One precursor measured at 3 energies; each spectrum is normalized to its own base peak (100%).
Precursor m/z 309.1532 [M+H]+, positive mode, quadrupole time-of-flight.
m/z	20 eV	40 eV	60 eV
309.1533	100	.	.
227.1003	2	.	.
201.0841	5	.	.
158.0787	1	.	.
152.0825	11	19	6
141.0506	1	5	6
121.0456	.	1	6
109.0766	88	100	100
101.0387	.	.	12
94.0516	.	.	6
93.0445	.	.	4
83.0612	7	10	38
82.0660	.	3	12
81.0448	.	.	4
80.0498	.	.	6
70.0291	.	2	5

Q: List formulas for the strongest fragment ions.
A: 152.0825 C7H10N3O+; 101.0387 C8H5+; 83.0612 C4H7N2+
Q: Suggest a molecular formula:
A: C15H18F2N4O
Q: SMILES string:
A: CC(NC(=O)NCCc1ccc(F)cc1F)c1cnn(C)c1
